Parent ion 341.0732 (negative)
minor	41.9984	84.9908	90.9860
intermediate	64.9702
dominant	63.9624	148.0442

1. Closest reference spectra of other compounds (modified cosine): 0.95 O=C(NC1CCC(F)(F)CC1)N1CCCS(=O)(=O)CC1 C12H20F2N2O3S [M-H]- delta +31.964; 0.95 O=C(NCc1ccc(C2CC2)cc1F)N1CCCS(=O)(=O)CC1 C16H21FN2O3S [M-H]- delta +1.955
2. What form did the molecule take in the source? [M-H]-
3. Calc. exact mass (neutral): 342.0805
4. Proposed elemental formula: C15H19ClN2O3S
5. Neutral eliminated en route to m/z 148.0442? C10H8ClNO
6. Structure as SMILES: O=C(NC1CCc2c(Cl)cccc21)N1CCCS(=O)(=O)CC1
7. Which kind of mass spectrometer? Orbitrap ID-X
8. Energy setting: NCE 30
